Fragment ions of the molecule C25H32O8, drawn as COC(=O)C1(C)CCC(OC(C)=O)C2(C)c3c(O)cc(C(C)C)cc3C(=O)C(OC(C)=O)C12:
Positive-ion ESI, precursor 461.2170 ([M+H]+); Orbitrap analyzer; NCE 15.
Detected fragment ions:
dominant [30-100%]:
281.1536 [C19H21O2+] 341.1742 [C21H25O4+] 359.1848 [C21H27O5+]
intermediate [5-30%]:
309.1484 [C20H21O3+] 401.1956 [C23H29O6+]
minor [0-5%]:
299.1640 [C19H23O3+]
